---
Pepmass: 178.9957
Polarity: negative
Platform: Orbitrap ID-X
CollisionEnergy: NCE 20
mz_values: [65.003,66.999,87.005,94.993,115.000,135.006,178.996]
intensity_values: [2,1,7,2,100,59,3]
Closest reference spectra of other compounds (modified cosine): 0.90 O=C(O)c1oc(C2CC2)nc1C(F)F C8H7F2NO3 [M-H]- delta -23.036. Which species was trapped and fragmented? [M-H]-. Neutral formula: C6H3F3O3. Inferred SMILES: O=C(O)c1ccc(C(F)(F)F)o1.
